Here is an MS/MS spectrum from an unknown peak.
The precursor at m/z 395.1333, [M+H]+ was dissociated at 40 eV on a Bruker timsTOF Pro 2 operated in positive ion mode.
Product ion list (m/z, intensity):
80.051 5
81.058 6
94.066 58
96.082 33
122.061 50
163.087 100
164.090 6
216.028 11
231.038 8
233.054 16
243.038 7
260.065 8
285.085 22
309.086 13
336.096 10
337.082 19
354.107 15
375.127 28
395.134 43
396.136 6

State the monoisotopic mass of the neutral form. 394.1253. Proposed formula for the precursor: C18H18F3N4O3+. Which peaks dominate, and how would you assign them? 375.127 C18H17F2N4O3+; 336.096 C16H13F3N3O2+; 233.054 C9H8F3N2O2+; 231.038 C9H6F3N2O2+; 216.028 C9H5F3NO2+. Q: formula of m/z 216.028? C9H5F3NO2+. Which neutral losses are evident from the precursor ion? FH (hydrogen fluoride) to 375.127. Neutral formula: C18H17F3N4O3. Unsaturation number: 11. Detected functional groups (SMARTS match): amide; lactam; benzene ring; pyrimidine; trifluoromethyl. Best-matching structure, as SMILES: Cc1ncc(C(=O)Nc2cc(C(F)(F)F)cc3c2OCC(=O)N3)c(C(C)C)n1.
